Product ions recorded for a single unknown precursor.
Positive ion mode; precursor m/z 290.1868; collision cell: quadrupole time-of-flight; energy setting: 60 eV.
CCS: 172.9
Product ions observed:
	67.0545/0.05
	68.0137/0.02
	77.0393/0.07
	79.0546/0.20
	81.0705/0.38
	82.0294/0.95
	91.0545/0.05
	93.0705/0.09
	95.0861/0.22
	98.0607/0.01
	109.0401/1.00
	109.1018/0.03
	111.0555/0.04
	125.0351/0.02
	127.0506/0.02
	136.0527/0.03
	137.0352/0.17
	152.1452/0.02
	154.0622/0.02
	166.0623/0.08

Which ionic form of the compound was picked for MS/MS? [M+H]+
Top-ranked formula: C16H23N3O2
What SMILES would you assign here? COc1cc(C(=O)N2CCC3(CCCCC3)CC2)ncn1
Assigned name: 3-(6-methoxypyrimidine-4-carbonyl)-3-azaspiro[5.5]undecane
